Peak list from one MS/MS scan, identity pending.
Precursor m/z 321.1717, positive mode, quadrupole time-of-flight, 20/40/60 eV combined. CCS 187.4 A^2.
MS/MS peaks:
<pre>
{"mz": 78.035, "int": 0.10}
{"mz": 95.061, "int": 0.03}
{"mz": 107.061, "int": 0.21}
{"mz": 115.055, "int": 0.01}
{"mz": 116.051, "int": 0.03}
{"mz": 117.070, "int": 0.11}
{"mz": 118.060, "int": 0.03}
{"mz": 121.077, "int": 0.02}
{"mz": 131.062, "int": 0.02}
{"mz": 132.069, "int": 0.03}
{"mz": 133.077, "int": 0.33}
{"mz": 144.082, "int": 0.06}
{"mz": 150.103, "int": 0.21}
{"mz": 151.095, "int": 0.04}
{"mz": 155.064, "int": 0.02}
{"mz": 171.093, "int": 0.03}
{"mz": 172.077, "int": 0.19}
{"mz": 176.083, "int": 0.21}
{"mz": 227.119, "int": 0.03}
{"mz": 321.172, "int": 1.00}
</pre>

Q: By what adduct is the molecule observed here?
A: [M+H]+
Q: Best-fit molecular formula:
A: C19H20N4O
Q: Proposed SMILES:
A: CCc1cccc2[nH]c(C(=O)NC3CN(c4ccccn4)C3)cc12
